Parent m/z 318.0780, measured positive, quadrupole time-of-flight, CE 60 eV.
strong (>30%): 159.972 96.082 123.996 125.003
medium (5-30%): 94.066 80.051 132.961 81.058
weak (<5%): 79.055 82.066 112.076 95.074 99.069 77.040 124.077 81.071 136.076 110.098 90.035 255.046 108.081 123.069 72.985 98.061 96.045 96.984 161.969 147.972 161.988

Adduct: [M+H]+
Neutral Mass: 317.0698
Precursor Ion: C13H18Cl2N3O2+
Fragments: 159.972 C6H4Cl2N+; 123.996 C6H3ClN+; 96.082 C6H10N+
Formula: C13H17Cl2N3O2
Rdbe: 6
Groups: amide, alcohol, tertiary amine, pyridine, piperidine, aryl chloride
Smiles: NC(=O)CC1(O)CCCN(Cc2ncc(Cl)cc2Cl)C1
